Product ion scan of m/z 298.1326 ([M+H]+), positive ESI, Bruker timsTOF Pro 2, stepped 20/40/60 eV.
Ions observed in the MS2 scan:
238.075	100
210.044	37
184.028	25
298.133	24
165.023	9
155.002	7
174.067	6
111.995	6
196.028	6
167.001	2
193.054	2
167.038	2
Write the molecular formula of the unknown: C14H20ClN3O2. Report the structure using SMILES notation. CCCOC1CCCN(c2ncc(C(N)=O)cc2Cl)C1.
